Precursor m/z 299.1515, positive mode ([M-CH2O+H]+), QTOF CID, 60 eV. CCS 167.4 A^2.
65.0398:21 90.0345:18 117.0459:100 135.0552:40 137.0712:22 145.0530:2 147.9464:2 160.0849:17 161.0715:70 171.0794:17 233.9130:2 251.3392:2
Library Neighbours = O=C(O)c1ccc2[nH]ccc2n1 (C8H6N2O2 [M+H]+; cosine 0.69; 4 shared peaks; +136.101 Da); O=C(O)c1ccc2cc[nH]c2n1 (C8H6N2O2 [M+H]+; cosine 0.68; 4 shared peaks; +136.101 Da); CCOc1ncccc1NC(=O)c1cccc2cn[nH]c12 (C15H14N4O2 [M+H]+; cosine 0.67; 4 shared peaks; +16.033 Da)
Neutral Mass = 328.1535
Formula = C17H20N4O3
Fragments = 161.0715 C9H9N2O+; 135.0552 C7H7N2O+; 117.0459 C7H5N2+
Smiles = Cn1nccc1C1OCCCC1CNc1ccc2oc(=O)[nH]c2c1
Name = 5-({[(2R,3S)-2-(1-methyl-1H-pyrazol-5-yl)oxan-3-yl]methyl}amino)-2,3-dihydro-1,3-benzoxazol-2-one
